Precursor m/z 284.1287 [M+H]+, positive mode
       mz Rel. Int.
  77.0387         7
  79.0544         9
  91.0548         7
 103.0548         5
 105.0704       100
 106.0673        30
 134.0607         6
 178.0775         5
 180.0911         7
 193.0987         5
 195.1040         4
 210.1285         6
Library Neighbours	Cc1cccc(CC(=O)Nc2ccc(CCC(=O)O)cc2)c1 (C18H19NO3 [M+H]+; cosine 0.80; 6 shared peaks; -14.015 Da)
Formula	C17H17NO3
Diagnostic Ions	91.0548 = benzyl/tropylium; 77.0387 = phenyl
Smiles	Cc1ccc(CC(=O)Nc2cccc(CC(=O)O)c2)cc1
Instrument	Bruker timsTOF Pro 2
Collision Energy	40 eV
Ccs	167.8
